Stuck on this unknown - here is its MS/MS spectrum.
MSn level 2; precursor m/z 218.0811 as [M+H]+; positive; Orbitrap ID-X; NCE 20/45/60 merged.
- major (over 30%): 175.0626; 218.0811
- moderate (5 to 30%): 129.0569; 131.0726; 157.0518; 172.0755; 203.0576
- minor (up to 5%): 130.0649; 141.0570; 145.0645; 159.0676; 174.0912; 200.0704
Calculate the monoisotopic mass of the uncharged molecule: 217.0739. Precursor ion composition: C12H12NO3+. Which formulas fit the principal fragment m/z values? 203.0576 C11H9NO3+, 175.0626 C10H9NO2+, 172.0755 C11H10NO+, 131.0726 C9H9N+, 129.0569 C9H7N+. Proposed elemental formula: C12H11NO3. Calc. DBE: 8. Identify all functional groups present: carboxylic acid; methoxy; benzene ring; pyridine. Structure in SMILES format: COc1ccc2cc(C(=O)O)c(C)nc2c1.
